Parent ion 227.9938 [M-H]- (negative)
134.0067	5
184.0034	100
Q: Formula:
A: C9H5F2NO2S
Q: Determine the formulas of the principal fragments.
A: 184.0034 C8H4F2NS-; 134.0067 C7H4NS-
Q: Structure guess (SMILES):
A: OC(=O)C(F)(F)c1nc2ccccc2s1
Q: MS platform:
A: Orbitrap ID-X
Q: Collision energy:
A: 15% (normalized)
